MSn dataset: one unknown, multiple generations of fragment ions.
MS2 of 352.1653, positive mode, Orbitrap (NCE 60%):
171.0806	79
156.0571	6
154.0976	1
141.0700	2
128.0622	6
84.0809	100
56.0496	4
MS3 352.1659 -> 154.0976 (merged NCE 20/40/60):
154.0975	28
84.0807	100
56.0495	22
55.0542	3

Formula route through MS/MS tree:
C20H22N3O3+ -(C13H10O2)-> C7H12N3O+
1. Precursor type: [M+H]+
2. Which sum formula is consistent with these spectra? C20H21N3O3
3. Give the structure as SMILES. COc1ccc2cccc(CC(=O)N3CCCCC3c3ncon3)c2c1
4. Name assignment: 2-(7-methoxynaphthalen-1-yl)-1-[2-(1,2,4-oxadiazol-3-yl)piperidin-1-yl]ethan-1-one
